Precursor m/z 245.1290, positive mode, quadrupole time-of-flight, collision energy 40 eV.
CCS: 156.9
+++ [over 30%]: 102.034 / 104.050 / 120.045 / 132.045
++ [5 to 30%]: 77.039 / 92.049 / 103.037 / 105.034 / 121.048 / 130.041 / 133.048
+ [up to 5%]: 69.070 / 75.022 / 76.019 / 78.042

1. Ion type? [M+H]+
2. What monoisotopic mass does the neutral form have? 244.1212
3. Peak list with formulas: 132.045 C8H6NO+; 120.045 C7H6NO+; 104.050 C7H6N+; 102.034 C7H4N+; 77.039 C6H5+
4. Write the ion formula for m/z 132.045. C8H6NO+
5. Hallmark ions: 77.039 = phenyl
6. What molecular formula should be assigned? C14H16N2O2
7. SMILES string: C(=O)(COc1ccccc1C#N)NC1CCCC1
